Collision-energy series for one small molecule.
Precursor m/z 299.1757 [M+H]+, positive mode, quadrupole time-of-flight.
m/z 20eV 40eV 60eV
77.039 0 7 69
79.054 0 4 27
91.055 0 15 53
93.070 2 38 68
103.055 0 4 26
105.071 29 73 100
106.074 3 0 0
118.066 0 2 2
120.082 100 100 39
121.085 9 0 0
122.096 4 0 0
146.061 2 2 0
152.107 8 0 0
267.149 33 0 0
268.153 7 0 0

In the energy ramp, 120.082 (C8H10N+) starts as the base peak and 105.071 (C8H9+) ends as it.
{"fragments": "267.149 C17H19N2O+, 120.082 C8H10N+, 105.071 C8H9+, 103.055 C8H7+, 93.070 C7H9+, 91.055 C7H7+, 79.054 C6H7+, 77.039 C6H5+", "formula": "C18H22N2O2", "smiles": "COCc1ccccc1CNC(=O)NCc1cccc(C)c1"}
